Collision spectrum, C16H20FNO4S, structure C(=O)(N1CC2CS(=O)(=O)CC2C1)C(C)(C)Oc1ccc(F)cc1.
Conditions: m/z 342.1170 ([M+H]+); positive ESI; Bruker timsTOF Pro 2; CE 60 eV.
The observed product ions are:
abundant [30-100%] at m/z 95.0299 [C6H4F+],96.0815 [C6H10N+],138.1283 [C9H16N+],162.0592 [C6H12NO2S+],202.0902.
less abundant [5-30%] at m/z 69.0347 [C4H5O+],79.0550,81.0710 [C6H9+],94.0656 [C6H8N+],98.0973 [C6H12N+],113.0403 [C6H6FO+],125.0415.
CCS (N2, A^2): 175.7
